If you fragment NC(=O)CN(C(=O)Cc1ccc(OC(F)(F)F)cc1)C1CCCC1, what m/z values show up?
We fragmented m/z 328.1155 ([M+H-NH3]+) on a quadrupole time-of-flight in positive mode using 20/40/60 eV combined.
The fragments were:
strong (>30%): 98.0972 175.0374
medium (5-30%): 69.0703 109.0456 300.1213 328.1159
weak (<5%): 68.9946 232.0571 260.0525
